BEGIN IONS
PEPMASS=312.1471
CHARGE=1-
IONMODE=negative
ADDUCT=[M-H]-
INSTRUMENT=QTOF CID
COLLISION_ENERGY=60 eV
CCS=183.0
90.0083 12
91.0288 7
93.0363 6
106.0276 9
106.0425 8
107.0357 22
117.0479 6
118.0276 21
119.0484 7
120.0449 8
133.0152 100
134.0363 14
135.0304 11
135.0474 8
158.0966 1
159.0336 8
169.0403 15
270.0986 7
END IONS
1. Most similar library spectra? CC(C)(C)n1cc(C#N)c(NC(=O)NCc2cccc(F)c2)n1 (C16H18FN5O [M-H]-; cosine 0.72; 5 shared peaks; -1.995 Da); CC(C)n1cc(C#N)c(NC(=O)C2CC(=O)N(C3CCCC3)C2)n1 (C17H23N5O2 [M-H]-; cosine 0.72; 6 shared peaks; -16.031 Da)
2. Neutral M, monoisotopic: 313.1539
3. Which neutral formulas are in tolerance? C16H19N5O2 (+1.6 ppm), C16H27NOS2 (+3.1 ppm), C11H17F2N9 (-10.0 ppm); 27 CHNOPSFCl formulas within 10 ppm
4. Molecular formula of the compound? C16H19N5O2
5. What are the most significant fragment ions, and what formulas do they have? 159.0336 C7H3N4O-, 135.0474 C8H7O2-, 117.0479 C7H5N2-
6. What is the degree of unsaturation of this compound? 10
7. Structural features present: methoxy, nitrile, urea, benzene ring, pyrazole
8. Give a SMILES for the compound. COc1cccc(CNC(=O)Nc2nn(C(C)C)cc2C#N)c1
